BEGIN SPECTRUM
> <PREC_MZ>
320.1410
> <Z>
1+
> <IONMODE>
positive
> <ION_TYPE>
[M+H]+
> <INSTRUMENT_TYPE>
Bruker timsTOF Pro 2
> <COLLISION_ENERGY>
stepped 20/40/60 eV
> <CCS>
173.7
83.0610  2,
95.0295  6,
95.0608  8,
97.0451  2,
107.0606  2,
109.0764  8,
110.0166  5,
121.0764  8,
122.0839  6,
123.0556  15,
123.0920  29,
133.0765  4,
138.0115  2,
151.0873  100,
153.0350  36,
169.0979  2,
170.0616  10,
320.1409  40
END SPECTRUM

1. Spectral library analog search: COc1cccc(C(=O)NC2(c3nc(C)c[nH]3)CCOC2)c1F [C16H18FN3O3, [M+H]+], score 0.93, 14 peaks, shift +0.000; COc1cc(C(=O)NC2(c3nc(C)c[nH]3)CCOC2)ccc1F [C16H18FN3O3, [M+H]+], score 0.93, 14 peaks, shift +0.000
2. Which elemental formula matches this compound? C16H18FN3O3
3. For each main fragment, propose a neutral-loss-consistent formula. 170.0616 C8H9FNO2+; 153.0350 C8H6FO2+; 123.0920 C7H11N2+; 123.0556 C6H7N2O+; 122.0839 C7H10N2+; 121.0764 C7H9N2+; 109.0764 C6H9N2+; 95.0608 C5H7N2+
4. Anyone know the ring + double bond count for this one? 9
5. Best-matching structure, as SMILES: O(C)c1ccc(F)cc1C(=O)NC1(c2nc(C)c[nH]2)CCOC1
